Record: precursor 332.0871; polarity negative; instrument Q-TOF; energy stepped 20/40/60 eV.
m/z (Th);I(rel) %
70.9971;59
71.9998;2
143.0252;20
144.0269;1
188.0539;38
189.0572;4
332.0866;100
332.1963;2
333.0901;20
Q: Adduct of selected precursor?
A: [M-H]-
Q: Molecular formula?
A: C19H15N3OS
Q: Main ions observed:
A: 188.0539 C11H10NS-; 143.0252 C8H3N2O-
Q: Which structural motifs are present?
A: amide, nitrile, benzene ring, thiazole
Q: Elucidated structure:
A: c1cc(C#N)cc(NC(=O)c2sc(Cc3ccccc3)nc2C)c1
